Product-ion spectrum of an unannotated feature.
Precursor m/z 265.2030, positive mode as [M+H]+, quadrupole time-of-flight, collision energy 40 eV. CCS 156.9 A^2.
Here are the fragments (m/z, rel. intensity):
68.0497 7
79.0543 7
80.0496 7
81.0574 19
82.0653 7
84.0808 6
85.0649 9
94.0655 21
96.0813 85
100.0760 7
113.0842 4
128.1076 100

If [M+H]+ is correct, the neutral compound is 265.2030 - 1.0073 = 264.1957 Da.
10 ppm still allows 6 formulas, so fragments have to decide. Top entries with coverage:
C11H25FN4O2 -1.6 ppm, 52%
C14H24N4O +2.7 ppm, 100%
C12H29N2O2P -3.6 ppm, 52%
C13H28O5 +7.8 ppm, 0%
C7H21FN10 +8.5 ppm, 86%
With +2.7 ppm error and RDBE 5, C14H24N4O fits the fragments better than the alternatives.
How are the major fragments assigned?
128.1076 C7H14NO+, loss of C7H11N3
96.0813 C6H10N+, loss of C8H15N3O
94.0655 C6H8N+, loss of C8H17N3O
85.0649 C5H9O+, loss of C9H16N4
82.0653 C5H8N+, loss of C9H17N3O
81.0574 C5H7N+, loss of C9H18N3O
79.0543 C6H7+, loss of C8H18N4O
Cleavage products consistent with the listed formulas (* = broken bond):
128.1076 *CC1CC(OC)CN1C
96.0813 *CC1CC(*)CN1C
94.0655 *CC1CC(*)CN1C
82.0653 *C1CC(*)N(C)C1
The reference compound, COC1CC(CN(C)c2nc(C)cc(C)n2)N(C)C1, has the formula C14H24N4O.
Remember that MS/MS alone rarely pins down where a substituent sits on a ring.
